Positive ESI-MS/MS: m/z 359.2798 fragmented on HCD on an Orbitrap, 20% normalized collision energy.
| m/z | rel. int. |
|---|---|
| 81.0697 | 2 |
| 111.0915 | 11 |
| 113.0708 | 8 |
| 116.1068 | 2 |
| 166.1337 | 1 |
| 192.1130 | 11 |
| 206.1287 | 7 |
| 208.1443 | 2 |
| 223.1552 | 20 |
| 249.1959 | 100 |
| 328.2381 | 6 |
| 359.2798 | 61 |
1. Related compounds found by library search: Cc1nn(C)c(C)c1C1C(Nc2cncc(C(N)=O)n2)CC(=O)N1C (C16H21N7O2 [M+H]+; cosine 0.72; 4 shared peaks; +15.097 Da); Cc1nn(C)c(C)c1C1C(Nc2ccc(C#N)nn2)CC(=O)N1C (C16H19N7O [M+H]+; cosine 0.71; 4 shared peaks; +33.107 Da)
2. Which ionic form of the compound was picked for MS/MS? [M+H]+
3. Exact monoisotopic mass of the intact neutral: 358.2733
4. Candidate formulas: C21H42S2 (-0.8 ppm), C11H32F2N10O (-0.9 ppm), C16H34F4N4 (+1.6 ppm), C21H34N4O (-2.1 ppm), C14H31FN10 (+2.2 ppm); 6 CHNOPSFCl formulas within 5 ppm
5. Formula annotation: C21H34N4O
6. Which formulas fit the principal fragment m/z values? 249.1959 C15H25N2O+; 223.1552 C11H19N4O+; 192.1130 C10H14N3O+; 113.0708 C5H9N2O+; 111.0915 C6H11N2+
7. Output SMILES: Cc1nn(C)c(C)c1C1C(NC2CCC3(CCCC3)CC2)CC(=O)N1C
